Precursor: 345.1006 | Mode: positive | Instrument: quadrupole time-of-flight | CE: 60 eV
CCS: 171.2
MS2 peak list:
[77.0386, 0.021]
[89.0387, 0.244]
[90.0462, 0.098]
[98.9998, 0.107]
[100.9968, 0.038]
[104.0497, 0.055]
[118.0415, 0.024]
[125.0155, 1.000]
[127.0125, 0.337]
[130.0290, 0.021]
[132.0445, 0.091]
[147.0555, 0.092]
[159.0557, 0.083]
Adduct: [M+H]+
Formula: C18H17ClN2O3
Smiles: O=c1c2ccccc2cnn1CC(O)COCc1ccccc1Cl
